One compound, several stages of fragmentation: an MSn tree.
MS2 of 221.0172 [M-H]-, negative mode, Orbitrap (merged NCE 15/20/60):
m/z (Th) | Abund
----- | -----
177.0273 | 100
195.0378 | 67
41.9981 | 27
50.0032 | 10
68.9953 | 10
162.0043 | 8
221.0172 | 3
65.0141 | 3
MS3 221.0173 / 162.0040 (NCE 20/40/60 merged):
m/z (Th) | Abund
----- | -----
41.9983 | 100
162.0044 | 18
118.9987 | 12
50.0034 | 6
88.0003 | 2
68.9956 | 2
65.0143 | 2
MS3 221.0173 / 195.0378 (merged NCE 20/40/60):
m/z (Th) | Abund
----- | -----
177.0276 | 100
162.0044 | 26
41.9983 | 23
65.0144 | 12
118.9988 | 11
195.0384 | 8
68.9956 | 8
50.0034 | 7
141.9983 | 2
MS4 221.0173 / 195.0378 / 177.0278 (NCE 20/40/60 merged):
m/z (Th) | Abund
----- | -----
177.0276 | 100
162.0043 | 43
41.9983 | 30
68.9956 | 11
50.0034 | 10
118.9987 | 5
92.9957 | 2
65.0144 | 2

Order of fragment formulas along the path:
C7H4F3N2O3-, minus C2H3O2 gives C5HF3N2O-
FORMULA	C7H5F3N2O3
NAME	2-METHOXY-4-(TRIFLUOROMETHYL)PYRIMIDINE-5-CARBOXYLIC ACID
SMILES	COc1ncc(C(=O)O)c(C(F)(F)F)n1
